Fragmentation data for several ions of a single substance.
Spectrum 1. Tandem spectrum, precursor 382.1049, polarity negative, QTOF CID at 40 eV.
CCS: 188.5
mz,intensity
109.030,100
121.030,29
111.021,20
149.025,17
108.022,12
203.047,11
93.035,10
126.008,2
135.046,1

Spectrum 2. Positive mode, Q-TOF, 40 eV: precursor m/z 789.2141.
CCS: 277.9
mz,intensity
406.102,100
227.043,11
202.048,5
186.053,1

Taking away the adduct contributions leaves 383.1122 from 382.1049 as [M-H]-, 383.1124 from 789.2141 as [2M+Na]+.
{"formula": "C19H17N3O6", "fragments": "from the [M-H]- precursor, 203.047 C10H7N2O3-; 149.025 C8H5O3-; 121.030 C7H5O2-; 109.030 C6H5O2-; 93.035 C6H5O-", "smiles": "COc1ccc(-c2nonc2NC(=O)C2COc3ccccc3O2)cc1OC"}
